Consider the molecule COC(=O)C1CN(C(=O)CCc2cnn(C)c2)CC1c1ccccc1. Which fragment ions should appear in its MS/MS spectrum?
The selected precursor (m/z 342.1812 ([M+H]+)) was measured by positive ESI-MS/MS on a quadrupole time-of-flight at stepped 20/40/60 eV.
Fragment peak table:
m/z | intensity
--- | ---
95.061 | 0.44
117.071 | 0.12
127.055 | 0.08
129.071 | 0.17
145.066 | 0.22
174.092 | 0.28
206.119 | 0.73
342.182 | 1.00
